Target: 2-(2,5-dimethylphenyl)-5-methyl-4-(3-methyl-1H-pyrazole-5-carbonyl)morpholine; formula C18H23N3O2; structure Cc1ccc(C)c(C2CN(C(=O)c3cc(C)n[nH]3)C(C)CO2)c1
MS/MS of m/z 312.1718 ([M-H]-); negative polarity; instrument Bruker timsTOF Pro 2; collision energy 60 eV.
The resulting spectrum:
80.050=0.23 "C5H6N-" / 81.045=1.00 "C4H5N2-" / 95.048=0.03 / 96.045=0.02 "C5H6NO-" / 106.040=0.04 "C5H4N3-" / 109.040=0.05 "C5H5N2O-" / 116.051=0.05 / 119.047=0.03 / 129.071=0.45 "C10H9-" / 130.042=0.03 "C7H4N3-" / 130.066=0.03 / 145.065=0.29 "C10H9O-" / 147.080=0.05 "C10H11O-" / 149.071=0.04 "C8H9N2O-" / 170.098=0.03 "C12H12N-" / 194.082=0.02
Ion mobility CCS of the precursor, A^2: 178.5
